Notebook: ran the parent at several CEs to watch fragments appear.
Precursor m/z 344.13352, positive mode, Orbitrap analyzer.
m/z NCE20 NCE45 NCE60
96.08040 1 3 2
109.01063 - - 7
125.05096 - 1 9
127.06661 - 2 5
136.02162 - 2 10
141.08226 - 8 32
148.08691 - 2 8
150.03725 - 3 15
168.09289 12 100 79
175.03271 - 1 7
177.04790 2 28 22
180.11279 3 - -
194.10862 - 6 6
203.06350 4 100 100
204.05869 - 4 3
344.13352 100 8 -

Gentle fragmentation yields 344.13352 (C17H19FN5S+) as the main ion, while stronger fragmentation makes 203.06350 (C11H11N2S+) the main ion.
1. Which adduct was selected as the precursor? [M+H]+
2. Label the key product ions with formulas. 203.06350 C11H11N2S+, 177.04790 C9H9N2S+, 168.09289 C8H11FN3+, 136.02162 C7H6NS+
3. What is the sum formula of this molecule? C17H18FN5S
4. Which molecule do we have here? 2-[4-(5-fluoro-2,6-dimethylpyrimidin-4-yl)piperazin-1-yl]-1,3-benzothiazole
5. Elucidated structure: n1c(C)nc(N2CCN(c3nc4ccccc4s3)CC2)c(F)c1C
